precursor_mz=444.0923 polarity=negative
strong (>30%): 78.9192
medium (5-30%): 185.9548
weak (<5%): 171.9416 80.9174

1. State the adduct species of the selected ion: [M-H]-
2. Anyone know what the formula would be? C21H24BrN3O3
3. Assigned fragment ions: 185.9548 C6H5BrNO-, 78.9192 Br-
4. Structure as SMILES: O=C(Cn1cc(Br)ccc1=O)NC1CCN(C(=O)CCc2ccccc2)CC1
5. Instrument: Bruker timsTOF Pro 2
6. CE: 40 eV
7. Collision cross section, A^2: 207.7
